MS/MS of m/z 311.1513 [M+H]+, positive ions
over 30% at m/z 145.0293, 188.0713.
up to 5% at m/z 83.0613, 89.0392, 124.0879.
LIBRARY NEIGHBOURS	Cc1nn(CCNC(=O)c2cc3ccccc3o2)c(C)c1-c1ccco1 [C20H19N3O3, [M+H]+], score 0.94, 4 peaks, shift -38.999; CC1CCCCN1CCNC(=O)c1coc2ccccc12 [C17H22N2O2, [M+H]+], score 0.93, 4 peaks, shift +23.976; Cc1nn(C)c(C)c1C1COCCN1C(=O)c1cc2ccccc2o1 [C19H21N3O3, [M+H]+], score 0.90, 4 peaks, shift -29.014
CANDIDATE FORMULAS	C17H18N4O2 (+3.4 ppm), C12H19ClN8 (+6.1 ppm), C14H22N4O2S (-7.5 ppm); 32 CHNOPSFCl formulas within 10 ppm
FORMULA	C17H18N4O2
FRAGMENTS	188.0713 C11H10NO2+, 145.0293 C9H5O2+, 89.0392 C7H5+
RDBE	11
GROUPS	amide; secondary amine; benzene ring; piperazine; furan; pyrazole
SMILES	Cn1cc(C2CNCCN2C(=O)c2coc3ccccc23)cn1
INSTRUMENT	Bruker timsTOF Pro 2
COLLISION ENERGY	40 eV
CCS	176.3
